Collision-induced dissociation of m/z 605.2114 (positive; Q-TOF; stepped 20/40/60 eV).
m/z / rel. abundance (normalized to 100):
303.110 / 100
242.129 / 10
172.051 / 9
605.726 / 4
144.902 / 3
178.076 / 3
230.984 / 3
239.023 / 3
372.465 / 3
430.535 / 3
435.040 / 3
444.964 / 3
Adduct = [2M+H]+
Formula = C14H14N4O4
Precursor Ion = C28H29N8O8+
Smiles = O=C(O)C1COCCN1C(=O)c1cccc(-c2ncn[nH]2)c1
